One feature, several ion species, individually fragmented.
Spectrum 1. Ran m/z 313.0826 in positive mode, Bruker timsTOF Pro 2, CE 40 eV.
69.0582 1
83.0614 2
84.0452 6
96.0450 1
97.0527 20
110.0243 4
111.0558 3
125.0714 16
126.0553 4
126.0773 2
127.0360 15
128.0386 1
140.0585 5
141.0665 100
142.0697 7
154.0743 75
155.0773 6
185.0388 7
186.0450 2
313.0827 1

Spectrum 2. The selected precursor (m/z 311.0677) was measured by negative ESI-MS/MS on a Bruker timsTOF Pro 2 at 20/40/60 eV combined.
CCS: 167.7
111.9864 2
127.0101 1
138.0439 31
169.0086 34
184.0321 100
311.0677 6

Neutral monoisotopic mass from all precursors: 312.0753 from 313.0826 as [M+H]+, 312.0750 from 311.0677 as [M-H]-.
So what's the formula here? C14H14F2N2O2S
Which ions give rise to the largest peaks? from the [M+H]+ precursor, 154.0743 C7H10N2O2+; 141.0665 C6H9N2O2+; 140.0585 C6H8N2O2+; 127.0360 C7H5F2+; 125.0714 C6H9N2O+
Proposed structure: c1(CSCc2ccc(F)c(F)c2)cc(=O)n(C)c(=O)n1C
Putative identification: 6-({[(3,4-difluorophenyl)methyl]sulfanyl}methyl)-1,3-dimethyl-1,2,3,4-tetrahydropyrimidine-2,4-dione
